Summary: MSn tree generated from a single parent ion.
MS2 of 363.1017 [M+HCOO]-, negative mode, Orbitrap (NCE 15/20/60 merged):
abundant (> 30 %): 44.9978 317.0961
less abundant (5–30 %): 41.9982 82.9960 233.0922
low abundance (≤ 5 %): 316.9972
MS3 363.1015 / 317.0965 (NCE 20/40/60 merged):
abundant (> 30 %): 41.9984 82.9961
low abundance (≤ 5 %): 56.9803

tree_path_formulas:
C17H19N2O5S-, minus CH2O2 gives C16H17N2O3S-
{"formula": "C16H18N2O3S", "smiles": "COc1c(C)cccc1C(=O)NCCNC(=O)c1cccs1"}
